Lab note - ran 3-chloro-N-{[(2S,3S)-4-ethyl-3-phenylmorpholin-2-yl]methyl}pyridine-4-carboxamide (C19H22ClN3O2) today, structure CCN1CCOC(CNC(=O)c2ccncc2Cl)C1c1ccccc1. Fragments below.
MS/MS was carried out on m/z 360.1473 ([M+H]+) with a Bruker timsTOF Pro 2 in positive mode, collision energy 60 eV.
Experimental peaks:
72.081 (25, C4H10N+), 91.054 (31, C7H7+), 111.995 (73, C5H3ClN+), 115.054 (23, C9H7+), 117.070 (28, C9H9+), 139.990 (100, C6H3ClNO+)
CCS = 183.8
